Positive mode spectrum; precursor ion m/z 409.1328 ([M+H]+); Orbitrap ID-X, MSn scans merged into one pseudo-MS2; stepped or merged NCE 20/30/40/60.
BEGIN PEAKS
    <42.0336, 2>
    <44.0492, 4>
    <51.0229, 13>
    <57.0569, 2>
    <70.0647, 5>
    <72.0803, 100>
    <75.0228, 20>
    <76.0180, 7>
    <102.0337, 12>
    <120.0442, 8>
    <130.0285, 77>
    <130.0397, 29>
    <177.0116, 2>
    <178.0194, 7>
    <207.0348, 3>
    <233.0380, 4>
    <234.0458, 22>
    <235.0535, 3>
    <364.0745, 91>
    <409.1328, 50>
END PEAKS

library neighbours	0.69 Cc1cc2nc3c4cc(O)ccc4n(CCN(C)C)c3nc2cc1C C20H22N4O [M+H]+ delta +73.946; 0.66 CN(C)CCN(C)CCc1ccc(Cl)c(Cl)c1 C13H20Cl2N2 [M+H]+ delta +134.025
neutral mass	408.1256
candidate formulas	C21H20N4O3S (-0.2 ppm), C17H25FO8S (+0.3 ppm), C10H20ClF3N8O4 (+1.7 ppm), C14H17FN10O2S (+3.6 ppm); 95 CHNOPSFCl formulas within 5 ppm
formula	C21H20N4O3S
fragments	364.0745 C19H14N3O3S+; 130.0285 C8H4NO+; 72.0803 C4H10N+
neutral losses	C2H7N (dimethylamine or ethylamine) to 364.0745
smiles	C(CN(C)C)N(C(=O)c1ccc(C#N)cc1)c1nc2cc3c(cc2s1)OCCO3
